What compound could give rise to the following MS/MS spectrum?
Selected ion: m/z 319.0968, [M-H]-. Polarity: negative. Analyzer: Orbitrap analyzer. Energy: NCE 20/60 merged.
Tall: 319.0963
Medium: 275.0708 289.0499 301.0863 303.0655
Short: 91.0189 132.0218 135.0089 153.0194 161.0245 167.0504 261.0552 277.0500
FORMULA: C20H16O4
SMILES: CC1(C)C=Cc2cc(-c3coc4cc(O)ccc4c3=O)ccc2O1
NAME: Corylin
REPORTED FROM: Cullen corylifolium, Erythrina sigmoidea, among others
